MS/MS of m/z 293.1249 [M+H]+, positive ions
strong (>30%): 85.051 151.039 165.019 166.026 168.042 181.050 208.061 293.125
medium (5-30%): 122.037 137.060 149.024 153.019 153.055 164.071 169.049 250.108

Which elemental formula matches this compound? C13H16N4O4. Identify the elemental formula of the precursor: C13H17N4O4+. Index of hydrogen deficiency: 8. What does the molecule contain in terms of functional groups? carboxylic acid, methoxy, benzene ring. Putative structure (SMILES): CCCn1nnnc1COc1ccc(C(=O)O)cc1OC. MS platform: Bruker timsTOF Pro 2. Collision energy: 20/40/60 eV combined. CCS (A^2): 169.0.
